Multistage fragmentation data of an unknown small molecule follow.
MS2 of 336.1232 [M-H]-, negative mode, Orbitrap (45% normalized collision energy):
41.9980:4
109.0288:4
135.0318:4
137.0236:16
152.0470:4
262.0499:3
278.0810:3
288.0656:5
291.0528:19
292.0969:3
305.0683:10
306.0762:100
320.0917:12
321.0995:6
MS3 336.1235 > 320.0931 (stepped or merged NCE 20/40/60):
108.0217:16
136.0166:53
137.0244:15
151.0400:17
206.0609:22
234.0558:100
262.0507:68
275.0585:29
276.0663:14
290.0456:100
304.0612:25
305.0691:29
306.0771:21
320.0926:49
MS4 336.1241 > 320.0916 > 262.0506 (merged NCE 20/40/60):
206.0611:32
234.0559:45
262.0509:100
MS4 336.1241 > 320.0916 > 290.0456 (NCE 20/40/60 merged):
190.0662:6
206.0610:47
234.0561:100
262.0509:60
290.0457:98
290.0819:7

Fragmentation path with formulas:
C20H18NO4- -(CH4)-> C19H14NO4- -(C3H6O)-> C16H8NO3-
C20H18NO4- -(CH4)-> C19H14NO4- -(C2H6)-> C17H8NO4-
Question: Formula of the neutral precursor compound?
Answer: C20H19NO4
Question: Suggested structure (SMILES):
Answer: COc1cc(C(=O)Nc2ccc3ccccc3c2)cc(OC)c1OC
Question: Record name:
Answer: 3,4,5-trimethoxy-N-(2-naphthyl)benzamide
